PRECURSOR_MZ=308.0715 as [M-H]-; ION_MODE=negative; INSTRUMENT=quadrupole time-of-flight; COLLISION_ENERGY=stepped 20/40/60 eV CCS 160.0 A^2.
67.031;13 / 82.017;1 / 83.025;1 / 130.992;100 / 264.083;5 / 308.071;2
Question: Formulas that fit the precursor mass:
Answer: C13H15N3O4S (+1.5 ppm), C15H17Cl2N3 (-3.8 ppm), C13H12FN3O5 (+8.7 ppm), C7H15ClF3N5O3 (-9.0 ppm), C9H17ClN5O3P (+9.8 ppm); 56 CHNOPSFCl formulas within 10 ppm
Question: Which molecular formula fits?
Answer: C13H15N3O4S
Question: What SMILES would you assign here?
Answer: CC(C)(C(=O)O)c1ccc(NS(=O)(=O)c2cnc[nH]2)cc1
